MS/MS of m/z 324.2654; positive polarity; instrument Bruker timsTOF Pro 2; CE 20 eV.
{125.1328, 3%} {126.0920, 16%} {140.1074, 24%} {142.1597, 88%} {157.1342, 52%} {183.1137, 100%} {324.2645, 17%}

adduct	[M+H]+
candidate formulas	C11H33N9S (+0.5 ppm), C18H33N3O2 (+2.6 ppm), C13H34ClN7 (+5.3 ppm), C11H30FN9O (+7.4 ppm), C13H31F2N7 (-8.6 ppm); 7 CHNOPSFCl formulas within 10 ppm
formula	C18H33N3O2
fragments	183.1137 C9H15N2O2+, 157.1342 C8H17N2O+, 142.1597 C9H20N+
rdbe	4
groups	amide; urea
smiles	CCC1CCCCC1CNC(=O)NC1CCC(C(=O)NC)CC1
